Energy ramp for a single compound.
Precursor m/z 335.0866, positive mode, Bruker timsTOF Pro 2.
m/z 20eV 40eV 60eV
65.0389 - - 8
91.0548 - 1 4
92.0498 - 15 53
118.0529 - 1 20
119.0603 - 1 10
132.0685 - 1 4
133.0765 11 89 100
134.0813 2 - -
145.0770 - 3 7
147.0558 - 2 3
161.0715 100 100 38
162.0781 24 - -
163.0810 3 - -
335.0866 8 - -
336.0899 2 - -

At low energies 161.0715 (C9H9N2O+) dominates the spectrum; 133.0765 (C8H9N2+) does so at high energies.
1. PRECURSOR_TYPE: [M+H]+
2. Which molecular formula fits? C16H15FN2O3S
3. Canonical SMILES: Cc1cc(S(=O)(=O)N2CC(=O)N(C)c3ccccc32)ccc1F
